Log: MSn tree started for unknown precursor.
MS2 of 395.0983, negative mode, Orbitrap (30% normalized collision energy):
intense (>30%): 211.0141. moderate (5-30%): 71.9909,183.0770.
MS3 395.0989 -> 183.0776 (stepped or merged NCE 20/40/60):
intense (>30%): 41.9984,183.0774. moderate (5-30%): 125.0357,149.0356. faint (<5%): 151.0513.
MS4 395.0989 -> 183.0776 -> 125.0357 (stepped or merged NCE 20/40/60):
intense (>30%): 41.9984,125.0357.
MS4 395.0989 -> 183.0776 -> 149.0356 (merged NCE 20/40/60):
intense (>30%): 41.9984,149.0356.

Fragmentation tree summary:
C17H17F2N4O3S- -(C9H6F2N2S)-> C8H11N2O3- -(C3H6O)-> C5H5N2O2-
C17H17F2N4O3S- -(C9H6F2N2S)-> C8H11N2O3- -(CH6O)-> C7H5N2O2-
1. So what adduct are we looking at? [M-H]-
2. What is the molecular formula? C17H18F2N4O3S
3. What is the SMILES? COC1CC(C(N)=O)N(CC(=O)Nc2nc(-c3ccc(F)c(F)c3)cs2)C1
